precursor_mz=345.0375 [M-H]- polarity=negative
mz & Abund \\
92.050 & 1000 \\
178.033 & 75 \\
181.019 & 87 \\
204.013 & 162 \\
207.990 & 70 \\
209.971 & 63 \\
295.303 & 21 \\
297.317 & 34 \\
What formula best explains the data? C16H14N2O3S2
For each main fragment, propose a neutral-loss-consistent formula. 209.971 C8H4NO2S2-; 207.990 C9H6NOS2-; 181.019 C8H7NO2S-; 178.033 C9H8NOS-; 92.050 C6H6N-
Predicted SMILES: O=C(CS(=O)Cc1csc(-c2ccco2)n1)Nc1ccccc1
Which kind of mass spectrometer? Bruker timsTOF Pro 2
Energy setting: 20/40/60 eV combined
CCS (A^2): 198.0
